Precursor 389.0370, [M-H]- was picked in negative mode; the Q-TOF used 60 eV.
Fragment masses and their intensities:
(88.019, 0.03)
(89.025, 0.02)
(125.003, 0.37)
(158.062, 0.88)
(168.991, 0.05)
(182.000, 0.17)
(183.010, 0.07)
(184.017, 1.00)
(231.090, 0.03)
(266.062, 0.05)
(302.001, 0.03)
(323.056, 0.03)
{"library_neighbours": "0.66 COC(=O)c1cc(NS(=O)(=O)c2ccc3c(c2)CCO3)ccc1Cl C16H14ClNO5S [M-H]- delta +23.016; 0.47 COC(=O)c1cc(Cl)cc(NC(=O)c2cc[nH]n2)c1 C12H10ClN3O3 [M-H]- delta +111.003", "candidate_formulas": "C18H15ClN2O4S (+0.4 ppm), C15H16ClFN2O5S (-2.5 ppm), C10H12FN8O4PS (+4.8 ppm), C19H13ClF2N2OS (+9.6 ppm); 232 CHNOPSFCl formulas within 10 ppm", "formula": "C18H15ClN2O4S", "rdbe": "12", "groups": "ester, methoxy, aniline nitrogen, sulfonamide, benzene ring, pyridine, aryl chloride", "smiles": "COC(=O)c1cc(NS(=O)(=O)c2cccc3cc(C)cnc23)ccc1Cl", "name": "methyl 2-chloro-5-(3-methylquinoline-8-sulfonamido)benzoate"}
